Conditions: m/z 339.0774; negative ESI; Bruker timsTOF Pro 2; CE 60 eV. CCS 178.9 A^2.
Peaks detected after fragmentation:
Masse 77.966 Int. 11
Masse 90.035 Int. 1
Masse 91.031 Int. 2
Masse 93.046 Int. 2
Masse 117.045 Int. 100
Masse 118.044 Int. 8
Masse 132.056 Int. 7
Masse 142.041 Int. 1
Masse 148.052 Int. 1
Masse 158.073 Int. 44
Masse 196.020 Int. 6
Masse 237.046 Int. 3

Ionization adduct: [M-H]-. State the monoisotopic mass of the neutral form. 340.0841. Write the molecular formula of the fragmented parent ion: C13H15N4O5S-. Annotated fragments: 237.046 C9H9N4O2S-, 196.020 C7H6N3O2S-, 158.073 C9H8N3-, 118.044 C3H8N3S-, 77.966 NO2S-. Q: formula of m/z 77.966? NO2S-. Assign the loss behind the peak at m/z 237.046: C4H6O3. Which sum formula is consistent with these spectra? C13H16N4O5S. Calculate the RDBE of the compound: 8. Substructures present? carboxylic acid, alcohol, sulfonamide, pyridine, pyrazole. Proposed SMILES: Cc1c(S(=O)(=O)NC(CCO)C(=O)O)cnn1-c1ccccn1.
